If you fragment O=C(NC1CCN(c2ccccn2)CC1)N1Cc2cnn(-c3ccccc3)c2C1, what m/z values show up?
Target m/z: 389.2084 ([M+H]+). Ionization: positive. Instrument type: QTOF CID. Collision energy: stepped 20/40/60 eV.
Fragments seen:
389.2090 (119, C22H25N6O+), 212.0825 (27, C12H10N3O+), 204.1146 (999, C11H14N3O+), 186.1034 (74, C11H12N3+), 169.0770 (43, C11H9N2+), 161.1082 (103, C10H13N2+), 159.0927 (54, C10H11N2+), 133.0769 (83, C8H9N2+), 107.0610 (228, C6H7N2+), 78.0343 (21, C5H4N+)
Collision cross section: 202.3
